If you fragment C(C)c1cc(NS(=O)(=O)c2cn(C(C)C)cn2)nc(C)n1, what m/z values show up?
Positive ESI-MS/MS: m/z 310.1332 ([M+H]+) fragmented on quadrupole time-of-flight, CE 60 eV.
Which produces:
| Product m/z | Height | ion |
| :-: | :-: | :-: |
| 67.0290 | 0.17 | C3H3N2+ |
| 69.0445 | 0.20 | C3H5N2+ |
| 80.0496 | 0.21 | C5H6N+ |
| 81.0445 | 0.39 |  |
| 87.0007 | 0.14 | C2H3N2S+ |
| 94.0400 | 0.11 |  |
| 95.0604 | 0.79 | C5H7N2+ |
| 96.0681 | 0.69 | C5H8N2+ |
| 97.0756 | 0.42 | C5H9N2+ |
| 109.0760 | 0.23 | C6H9N2+ |
| 120.0563 | 0.13 | C6H6N3+ |
| 121.0632 | 0.22 |  |
| 123.0791 | 0.42 |  |
| 130.9914 | 0.60 | C3H3N2O2S+ |
| 136.0872 | 0.52 | C7H10N3+ |
| 138.1028 | 1.00 | C7H12N3+ |
Collision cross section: 176.0
